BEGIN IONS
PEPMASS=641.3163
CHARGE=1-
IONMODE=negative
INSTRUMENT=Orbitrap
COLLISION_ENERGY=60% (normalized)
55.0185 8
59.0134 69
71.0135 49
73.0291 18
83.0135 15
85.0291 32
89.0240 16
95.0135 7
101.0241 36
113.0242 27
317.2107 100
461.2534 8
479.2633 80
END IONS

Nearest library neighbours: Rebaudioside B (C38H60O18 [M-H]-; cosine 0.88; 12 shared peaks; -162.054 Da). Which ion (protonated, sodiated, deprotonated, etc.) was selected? [M-H]-. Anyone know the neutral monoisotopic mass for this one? 642.3251. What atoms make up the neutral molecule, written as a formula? C32H50O13. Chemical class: Lipids and lipid-like molecules > Prenol lipids > Terpene glycosides. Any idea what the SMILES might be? C=C1CC23CCC4C(C)(C(=O)O)CCCC4(C)C2CCC1(OC1OC(CO)C(O)C(O)C1OC1OC(CO)C(O)C(O)C1O)C3. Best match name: Steviolbioside. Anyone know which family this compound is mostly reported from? Asteraceae.
